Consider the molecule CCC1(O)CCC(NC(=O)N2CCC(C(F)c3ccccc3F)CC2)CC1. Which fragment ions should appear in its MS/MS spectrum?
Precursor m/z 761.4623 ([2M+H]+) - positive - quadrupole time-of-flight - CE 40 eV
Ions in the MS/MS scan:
192.1185(19%)[C12H15FN+] 343.2182(2%)[C21H28FN2O+] 363.2248(100%)[C21H29F2N2O+]
CCS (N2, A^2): 289.0
